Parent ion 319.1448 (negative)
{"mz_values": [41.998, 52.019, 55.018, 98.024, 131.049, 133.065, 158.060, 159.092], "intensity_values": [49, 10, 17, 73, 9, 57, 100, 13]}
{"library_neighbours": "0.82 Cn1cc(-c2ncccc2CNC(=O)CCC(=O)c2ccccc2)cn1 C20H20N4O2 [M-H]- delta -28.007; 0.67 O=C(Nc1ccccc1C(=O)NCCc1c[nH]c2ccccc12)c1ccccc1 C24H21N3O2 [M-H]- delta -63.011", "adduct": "[M-H]-", "formula": "C20H20N2O2", "smiles": "C(CC(=O)c1ccccc1)C(=O)NCCc1c[nH]c2ccccc12", "name": "N-[2-(1H-indol-3-yl)ethyl]-4-oxo-4-phenylbutanamide", "instrument": "Orbitrap ID-X", "collision_energy": "NCE 60"}
